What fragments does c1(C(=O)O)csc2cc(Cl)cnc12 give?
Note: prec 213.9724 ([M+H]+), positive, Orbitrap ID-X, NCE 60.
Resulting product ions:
123.9949 18
131.9904 5 C7H2NS+
132.9981 100 C7H3NS+
140.9561 4
167.9670 58 C7H3ClNS+
185.9776 10 C7H5ClNOS+
213.9725 47 C8H5ClNO2S+
